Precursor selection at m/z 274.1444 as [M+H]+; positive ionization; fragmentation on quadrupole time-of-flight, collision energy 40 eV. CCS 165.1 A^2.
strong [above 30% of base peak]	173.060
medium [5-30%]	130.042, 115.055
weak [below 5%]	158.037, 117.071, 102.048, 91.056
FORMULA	C16H19NO3
SMILES	CCc1ccc2occ(C(=O)N(C)C3(CO)CC3)c2c1
